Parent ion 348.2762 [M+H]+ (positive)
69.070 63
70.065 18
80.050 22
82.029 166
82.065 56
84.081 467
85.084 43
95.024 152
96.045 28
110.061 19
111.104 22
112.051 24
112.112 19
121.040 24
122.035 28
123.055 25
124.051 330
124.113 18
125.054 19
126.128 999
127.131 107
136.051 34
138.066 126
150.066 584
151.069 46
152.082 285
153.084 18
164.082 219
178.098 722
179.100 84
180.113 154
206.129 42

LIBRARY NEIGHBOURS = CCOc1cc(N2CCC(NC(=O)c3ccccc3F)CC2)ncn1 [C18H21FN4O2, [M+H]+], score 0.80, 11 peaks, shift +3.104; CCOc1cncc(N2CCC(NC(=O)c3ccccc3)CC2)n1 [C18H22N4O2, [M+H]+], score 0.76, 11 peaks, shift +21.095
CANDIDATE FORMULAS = C19H33N5O (+1.2 ppm), C18H38ClN3O (-4.1 ppm), C16H37N5OS (-8.5 ppm); 8 CHNOPSFCl formulas within 10 ppm
FORMULA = C19H33N5O
RDBE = 6
GROUPS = tertiary amine; piperidine; pyrimidine
SMILES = CCOc1ccnc(N2CCCN(CCN3CCC(C)CC3)CC2)n1
INSTRUMENT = Bruker timsTOF Pro 2
COLLISION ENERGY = 60 eV
CCS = 178.7
